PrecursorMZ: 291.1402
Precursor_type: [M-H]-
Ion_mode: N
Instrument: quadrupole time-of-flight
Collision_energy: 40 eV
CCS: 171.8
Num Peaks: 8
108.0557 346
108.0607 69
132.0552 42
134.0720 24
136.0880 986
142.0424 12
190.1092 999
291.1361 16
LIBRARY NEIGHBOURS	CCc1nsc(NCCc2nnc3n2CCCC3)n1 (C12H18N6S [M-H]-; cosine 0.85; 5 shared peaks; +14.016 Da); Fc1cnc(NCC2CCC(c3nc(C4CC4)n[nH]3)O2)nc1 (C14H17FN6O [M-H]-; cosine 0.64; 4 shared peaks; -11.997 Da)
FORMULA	C13H20N6S
PRECURSOR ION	C13H19N6S-
SMILES	CC(C)c1nsc(NCCc2nnc3n2CCCC3)n1
